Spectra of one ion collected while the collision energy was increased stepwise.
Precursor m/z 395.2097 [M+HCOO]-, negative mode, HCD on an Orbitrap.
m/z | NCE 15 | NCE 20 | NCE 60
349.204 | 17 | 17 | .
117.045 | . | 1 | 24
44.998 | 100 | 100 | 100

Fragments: 349.204 C21H25N4O-, 117.045 C7H5N2-
Formula: C21H26N4O
Smiles: CC(C)(C)C(N)C(=O)NCc1cccc(Cn2cnc3ccccc32)c1
